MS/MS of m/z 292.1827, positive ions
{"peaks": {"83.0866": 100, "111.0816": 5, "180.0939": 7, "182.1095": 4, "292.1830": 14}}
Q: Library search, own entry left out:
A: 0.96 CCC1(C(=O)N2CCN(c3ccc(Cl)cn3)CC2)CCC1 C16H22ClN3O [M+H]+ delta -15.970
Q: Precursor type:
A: [M+H]+
Q: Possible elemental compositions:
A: C16H22FN3O (+2.5 ppm), C16H25N3S (-5.1 ppm), C19H21N3 (+6.4 ppm); 11 CHNOPSFCl formulas within 10 ppm
Q: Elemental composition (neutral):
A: C16H22FN3O
Q: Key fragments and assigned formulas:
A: 180.0939 C9H11FN3+; 111.0816 C7H11O+; 83.0866 C6H11+
Q: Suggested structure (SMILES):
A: c1ccc(N2CCN(C(=O)C3(C)CCCC3)CC2)nc1F
Q: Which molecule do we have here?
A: 1-(6-fluoropyridin-2-yl)-4-(1-methylcyclopentanecarbonyl)piperazine
Q: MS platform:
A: Bruker timsTOF Pro 2
Q: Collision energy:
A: 20 eV
Q: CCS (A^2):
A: 169.1
